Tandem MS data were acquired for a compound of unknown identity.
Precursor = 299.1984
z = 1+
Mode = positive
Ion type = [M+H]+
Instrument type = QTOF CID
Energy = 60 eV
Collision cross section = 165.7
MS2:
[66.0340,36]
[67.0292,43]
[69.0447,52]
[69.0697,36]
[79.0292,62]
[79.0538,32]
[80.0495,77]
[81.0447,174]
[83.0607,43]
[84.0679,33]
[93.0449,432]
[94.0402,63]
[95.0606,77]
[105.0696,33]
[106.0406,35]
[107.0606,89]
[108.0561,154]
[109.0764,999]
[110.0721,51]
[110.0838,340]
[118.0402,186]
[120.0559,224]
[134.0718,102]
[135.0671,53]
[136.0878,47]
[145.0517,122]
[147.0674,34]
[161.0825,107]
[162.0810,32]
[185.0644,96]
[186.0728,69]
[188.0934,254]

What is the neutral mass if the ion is [M+H]+? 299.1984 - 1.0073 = 298.1911 Da.
Candidates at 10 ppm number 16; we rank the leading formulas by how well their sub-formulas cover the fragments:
C16H22N6 +1.8 ppm, 95%
C15H26N2O4 +6.3 ppm, 84%
C13H23FN6O -2.1 ppm, 79%
C13H26N6S -9.5 ppm, 79%
The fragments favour C16H22N6 (+1.8 ppm; RDBE 9).
Observed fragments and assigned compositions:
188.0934 C9H10N5+, loss of C7H13N
120.0559 C6H6N3+, loss of C10H17N3
118.0402 C6H4N3+, loss of C10H19N3
110.0838 C6H10N2+, loss of C10H13N4
109.0764 C6H9N2+, loss of C10H14N4
Best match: c1ncc(N2CCN(C3CCCC3)CC2)nc1-n1cccn1 [C16H22N6]
